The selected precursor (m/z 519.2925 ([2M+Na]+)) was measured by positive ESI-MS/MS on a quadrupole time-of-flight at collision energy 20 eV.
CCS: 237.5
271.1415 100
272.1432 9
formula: C14H20N2O2
fragments: 271.1415 C14H20N2NaO2+
